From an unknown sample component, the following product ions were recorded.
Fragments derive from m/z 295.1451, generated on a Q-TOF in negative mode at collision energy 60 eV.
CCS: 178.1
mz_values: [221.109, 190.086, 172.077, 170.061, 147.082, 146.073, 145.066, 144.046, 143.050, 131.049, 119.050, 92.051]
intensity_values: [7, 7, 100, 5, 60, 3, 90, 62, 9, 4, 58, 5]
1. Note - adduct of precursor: [M-H]-
2. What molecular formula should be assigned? C18H20N2O2
3. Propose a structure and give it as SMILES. Cc1cnccc1CNC(=O)c1ccc2c(c1O)CCCC2
